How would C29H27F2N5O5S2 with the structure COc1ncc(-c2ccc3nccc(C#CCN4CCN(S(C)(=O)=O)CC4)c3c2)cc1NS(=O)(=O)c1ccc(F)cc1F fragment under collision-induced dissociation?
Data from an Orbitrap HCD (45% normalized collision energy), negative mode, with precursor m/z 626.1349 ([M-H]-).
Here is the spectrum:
strong (>30%): 113.021 176.983
medium (5-30%): 122.028 443.076 450.074 463.081 464.089 626.140
